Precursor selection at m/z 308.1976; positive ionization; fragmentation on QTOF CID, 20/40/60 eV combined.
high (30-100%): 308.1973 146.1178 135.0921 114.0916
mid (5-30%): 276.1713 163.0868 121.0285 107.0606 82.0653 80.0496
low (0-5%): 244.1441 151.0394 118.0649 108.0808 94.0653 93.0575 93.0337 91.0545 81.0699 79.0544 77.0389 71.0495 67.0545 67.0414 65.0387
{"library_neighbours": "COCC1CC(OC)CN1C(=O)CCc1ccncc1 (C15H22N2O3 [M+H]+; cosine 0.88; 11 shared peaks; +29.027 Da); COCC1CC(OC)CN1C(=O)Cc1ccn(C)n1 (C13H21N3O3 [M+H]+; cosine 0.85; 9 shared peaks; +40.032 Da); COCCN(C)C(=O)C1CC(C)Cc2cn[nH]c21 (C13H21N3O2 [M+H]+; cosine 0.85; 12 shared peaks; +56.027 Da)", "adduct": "[M+H]+", "candidate_formulas": "C13H26FN3O4 (-1.3 ppm), C16H25N3O3 (+2.4 ppm), C14H30NO4P (-3.0 ppm), C13H29N3O3S (-8.6 ppm); 14 CHNOPSFCl formulas within 10 ppm", "formula": "C16H25N3O3", "fragments": "276.1713 C15H22N3O2+; 146.1178 C7H16NO2+; 135.0921 C8H11N2+; 114.0916 C6H12NO+; 107.0606 C6H7N2+", "groups": "amide, methoxy, pyrrolidine, pyrazole", "smiles": "COCC1CC(OC)CN1C(=O)Cc1n[nH]c2c1CCCC2"}
